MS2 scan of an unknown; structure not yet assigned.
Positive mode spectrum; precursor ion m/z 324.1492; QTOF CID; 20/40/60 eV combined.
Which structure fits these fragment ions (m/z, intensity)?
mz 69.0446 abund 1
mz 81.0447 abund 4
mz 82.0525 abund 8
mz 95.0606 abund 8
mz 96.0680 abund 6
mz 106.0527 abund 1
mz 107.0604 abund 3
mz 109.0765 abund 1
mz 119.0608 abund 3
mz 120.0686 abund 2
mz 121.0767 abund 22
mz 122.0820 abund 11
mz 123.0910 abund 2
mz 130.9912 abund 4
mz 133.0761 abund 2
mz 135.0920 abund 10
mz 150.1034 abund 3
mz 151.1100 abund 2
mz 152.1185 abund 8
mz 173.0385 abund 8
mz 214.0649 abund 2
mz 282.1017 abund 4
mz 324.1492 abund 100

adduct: [M+H]+
formula: C14H21N5O2S
groups: sulfonamide; imidazole
smiles: C1C(CNS(=O)(=O)c2cn(C(C)C)cn2)CCc2nccn21
